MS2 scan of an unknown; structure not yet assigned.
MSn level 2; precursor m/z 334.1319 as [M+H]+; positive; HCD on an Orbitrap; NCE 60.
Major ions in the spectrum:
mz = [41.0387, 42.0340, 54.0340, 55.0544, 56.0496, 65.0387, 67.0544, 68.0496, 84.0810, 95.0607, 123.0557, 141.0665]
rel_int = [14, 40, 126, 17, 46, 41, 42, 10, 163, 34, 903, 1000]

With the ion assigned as [M+H]+, the free molecule has mass 334.1319 - 1.0073 = 333.1246.
Searched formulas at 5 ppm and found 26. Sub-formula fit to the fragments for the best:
C17H20ClN3O2 +0.7 ppm, 100%
C12H17F2N5O4 -0.7 ppm, 100%
C16H20N3O3P +1.2 ppm, 100%
C15H16FN5O3 +2.7 ppm, 100%
Both C17H20ClN3O2 and C12H17F2N5O4 account for the product ions equally. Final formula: C17H20ClN3O2 (+0.7 ppm, RDBE 9).
Major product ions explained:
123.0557 C6H7N2O+, loss of C11H14ClNO
84.0810 C5H10N+, loss of C12H11ClN2O2; tetrahydropyridinium (piperidine type)
67.0544 C5H7+, loss of C12H14ClN3O2
65.0387 C5H5+, loss of C12H16ClN3O2
56.0496 C3H6N+, loss of C14H15ClN2O2
54.0340 C3H4N+, loss of C14H17ClN2O2
42.0340 C2H4N+, loss of C15H17ClN2O2
Rough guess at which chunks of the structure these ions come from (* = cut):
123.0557 *C(=O)c1n[nH]c(C)c1C
84.0810 *C1CCN(*)CC1
What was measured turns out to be Cc1[nH]nc(C(=O)N2CCC(Oc3ccccc3Cl)CC2)c1C, i.e. C17H20ClN3O2.
